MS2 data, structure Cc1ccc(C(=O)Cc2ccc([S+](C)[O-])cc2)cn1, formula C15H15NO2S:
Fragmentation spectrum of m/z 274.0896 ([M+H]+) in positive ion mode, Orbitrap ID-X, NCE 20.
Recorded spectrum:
peak_list = [(120.0440, 18, "C7H6NO+"), (256.0788, 21, "C15H14NOS+"), (259.0659, 100, "C14H13NO2S+"), (274.0896, 77, "C15H16NO2S+")]
